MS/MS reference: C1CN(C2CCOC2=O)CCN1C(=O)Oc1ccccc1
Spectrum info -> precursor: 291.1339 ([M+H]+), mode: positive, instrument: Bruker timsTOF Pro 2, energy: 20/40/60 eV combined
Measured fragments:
Intense: 197.0929 [C9H13N2O3+] | Moderate: 155.0825 [C7H11N2O2+]	169.0616 [C7H9N2O3+]	291.1350 [C15H19N2O4+] | Faint: 77.0398 [C6H5+]	83.0614 [C4H7N2+]	84.0694 [C4H8N2+]	112.0641 [C5H8N2O+]	126.0558 [C6H8NO2+]	128.0715 [C6H10NO2+]	141.0667 [C6H9N2O2+]	151.0879 [C8H11N2O+]	169.0980 [C8H13N2O2+]	179.0819 [C9H11N2O2+]
CCS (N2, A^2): 173.8
